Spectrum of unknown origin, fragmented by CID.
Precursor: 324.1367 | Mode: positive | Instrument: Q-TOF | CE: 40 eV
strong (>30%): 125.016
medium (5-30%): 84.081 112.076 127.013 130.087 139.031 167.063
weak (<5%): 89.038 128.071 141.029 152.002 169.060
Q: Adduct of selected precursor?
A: [M+H]+
Q: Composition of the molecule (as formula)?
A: C17H22ClNO3
Q: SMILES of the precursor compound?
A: CC(C)C(C(=O)N1CCC(C(=O)O)CC1)c1cccc(Cl)c1
